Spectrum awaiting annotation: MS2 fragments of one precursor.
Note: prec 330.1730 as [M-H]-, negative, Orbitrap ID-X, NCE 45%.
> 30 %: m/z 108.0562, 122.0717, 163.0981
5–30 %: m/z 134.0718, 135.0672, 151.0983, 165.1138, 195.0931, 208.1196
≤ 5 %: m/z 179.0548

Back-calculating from [M-H]-, 330.1730 + 1.0073 yields a neutral mass of 331.1803 Da.
The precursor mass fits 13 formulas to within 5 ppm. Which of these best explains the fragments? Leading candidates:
C17H22FN5O -1.7 ppm, 98%
C20H21N5 +1.8 ppm, 91%
C12H25N7O2S +3.7 ppm, 94%
The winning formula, C17H22FN5O, shows a -1.7 ppm deviation and RDBE 9.
My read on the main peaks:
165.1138 C8H13N4-, loss of C9H8FNO
163.0981 C8H11N4-, loss of C9H10FNO
151.0983 C7H11N4-, loss of C10H10FNO
122.0717 C6H8N3-, loss of C11H13FN2O
108.0562 C5H6N3-, loss of C12H15FN2O
Suggested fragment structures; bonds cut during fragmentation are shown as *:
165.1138 *CN1CCC(c2n[nH]c(C)n2)C1
163.0981 *CN1CCC(c2n[nH]c(C)n2)C1
151.0983 *N1CCC(c2n[nH]c(C)n2)C1
The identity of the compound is Cc1nc(C2CCN(CC(=O)NCc3ccc(C)c(F)c3)C2)n[nH]1, formula C17H22FN5O.
